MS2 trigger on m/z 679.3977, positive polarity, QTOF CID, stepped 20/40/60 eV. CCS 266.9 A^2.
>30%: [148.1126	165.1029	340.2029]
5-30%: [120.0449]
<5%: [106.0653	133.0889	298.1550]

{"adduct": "[2M+H]+", "neutral_mass": "339.1947", "formula": "C20H25N3O2", "fragments": "340.2029 C20H26N3O2+, 298.1550 C17H20N3O2+, 165.1029 C9H13N2O+, 148.1126 C10H14N+, 120.0449 C7H6NO+, 106.0653 C7H8N+", "smiles": "c1(C(C)C)ccccc1NCC(=O)Nc1ccc(C(=O)N(C)C)cc1", "name": "N,N-dimethyl-4-(2-{[2-(propan-2-yl)phenyl]amino}acetamido)benzamide"}
